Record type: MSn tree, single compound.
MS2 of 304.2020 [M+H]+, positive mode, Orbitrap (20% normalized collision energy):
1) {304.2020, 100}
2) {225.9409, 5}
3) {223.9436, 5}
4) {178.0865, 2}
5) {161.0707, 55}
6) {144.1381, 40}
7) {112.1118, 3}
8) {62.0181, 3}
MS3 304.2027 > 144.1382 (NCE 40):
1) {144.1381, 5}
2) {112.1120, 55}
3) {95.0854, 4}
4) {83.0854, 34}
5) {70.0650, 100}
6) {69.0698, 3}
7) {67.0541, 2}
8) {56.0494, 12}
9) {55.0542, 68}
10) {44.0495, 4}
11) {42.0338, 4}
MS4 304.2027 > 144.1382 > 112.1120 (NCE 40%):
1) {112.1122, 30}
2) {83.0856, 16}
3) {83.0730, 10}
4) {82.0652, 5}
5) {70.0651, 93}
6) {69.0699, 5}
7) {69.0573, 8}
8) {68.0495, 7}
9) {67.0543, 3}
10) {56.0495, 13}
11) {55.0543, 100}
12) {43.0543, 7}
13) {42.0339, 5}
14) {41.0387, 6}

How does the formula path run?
C17H26N3O2+ -(C9H8N2O)-> C8H18NO+ -(CH4O)-> C7H14N+
1. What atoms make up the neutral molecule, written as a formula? C17H25N3O2
2. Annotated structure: C1CC(OC)C(C)(C)CN1C(=O)Nc1cccc(C2CC2)n1
